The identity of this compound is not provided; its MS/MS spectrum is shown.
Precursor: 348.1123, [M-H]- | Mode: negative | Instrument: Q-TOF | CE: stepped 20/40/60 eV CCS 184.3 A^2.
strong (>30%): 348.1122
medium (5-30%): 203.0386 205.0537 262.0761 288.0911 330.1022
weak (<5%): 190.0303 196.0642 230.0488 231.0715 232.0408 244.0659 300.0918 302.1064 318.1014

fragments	330.1022 C17H17ClN3O2-, 288.0911 C15H15ClN3O-, 262.0761 C13H13ClN3O-, 205.0537 C11H10ClN2-, 203.0386 C11H8ClN2-
formula	C17H20ClN3O3
rdbe	9
groups	amide, alcohol, benzene ring, imidazole, aryl chloride
smiles	CCc1[nH]c(-c2ccc(Cl)cc2)nc1C(=O)N(C)C1COCC1O
